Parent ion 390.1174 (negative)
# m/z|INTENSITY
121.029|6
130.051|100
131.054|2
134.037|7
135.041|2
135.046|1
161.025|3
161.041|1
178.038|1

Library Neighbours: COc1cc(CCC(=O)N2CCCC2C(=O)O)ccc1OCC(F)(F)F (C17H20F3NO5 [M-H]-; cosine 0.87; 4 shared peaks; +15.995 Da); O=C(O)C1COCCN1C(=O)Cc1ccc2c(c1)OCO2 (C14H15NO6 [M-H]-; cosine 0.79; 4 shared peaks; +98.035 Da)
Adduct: [M-H]-
Candidate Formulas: C17H20F3NO6 (+1.0 ppm), C15H25N3O5S2 (+2.8 ppm), C17H23F2NO5S (-4.7 ppm), C14H26N5O2PS2 (-4.8 ppm); 130 CHNOPSFCl formulas within 10 ppm
Formula: C17H20F3NO6
Fragments: 134.037 C8H6O2-, 130.051 C5H8NO3-, 121.029 C7H5O2-
Smiles: c1cc(CCC(=O)N2CCOC(C(=O)O)C2)cc(OC)c1OCC(F)(F)F
Instrument: Bruker timsTOF Pro 2
Collision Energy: 60 eV
Ccs: 183.6
